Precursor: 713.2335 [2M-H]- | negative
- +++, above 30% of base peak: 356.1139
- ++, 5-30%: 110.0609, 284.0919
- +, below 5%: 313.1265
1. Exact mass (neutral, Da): 357.1212
2. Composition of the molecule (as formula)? C19H19NO6
3. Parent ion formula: C38H37N2O12-
4. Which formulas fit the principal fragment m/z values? 356.1139 C19H18NO6-, 284.0919 C16H14NO4-, 110.0609 C6H8NO-
5. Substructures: carboxylic acid, amide, benzene ring, furan
6. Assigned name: 5-({[2-(2,3-dihydro-1,4-benzodioxin-6-yl)cyclopropyl]formamido}methyl)-2-methylfuran-3-carboxylic acid
7. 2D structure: Cc1oc(CNC(=O)C2CC2c2ccc3c(c2)OCCO3)cc1C(=O)O
8. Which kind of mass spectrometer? Bruker timsTOF Pro 2
9. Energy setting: stepped 20/40/60 eV
10. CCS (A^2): 265.3
